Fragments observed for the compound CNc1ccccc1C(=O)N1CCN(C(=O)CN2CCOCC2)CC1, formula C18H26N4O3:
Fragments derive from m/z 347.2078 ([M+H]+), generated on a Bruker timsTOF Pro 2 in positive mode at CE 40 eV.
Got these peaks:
(77.039, 24) C6H5+,(79.055, 23) C6H7+,(91.055, 61) C7H7+,(100.076, 449) C5H10NO+,(106.066, 104) C7H8N+,(116.050, 124) C8H6N+,(134.060, 1000) C8H8NO+
